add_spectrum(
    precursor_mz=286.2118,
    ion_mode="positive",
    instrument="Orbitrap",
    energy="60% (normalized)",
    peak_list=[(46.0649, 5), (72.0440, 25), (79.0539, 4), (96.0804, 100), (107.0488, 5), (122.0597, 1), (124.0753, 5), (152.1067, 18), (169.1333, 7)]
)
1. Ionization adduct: [M+H]+
2. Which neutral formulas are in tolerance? C14H27N3O3 (-2.5 ppm)
3. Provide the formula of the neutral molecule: C14H27N3O3
4. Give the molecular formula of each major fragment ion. 152.1067 C9H14NO+; 96.0804 C6H10N+; 72.0440 C3H6NO+
5. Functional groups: amide, primary amine, carbamate
6. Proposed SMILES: CN(C)C(=O)C1CCC(N)C(NC(=O)OC(C)(C)C)C1
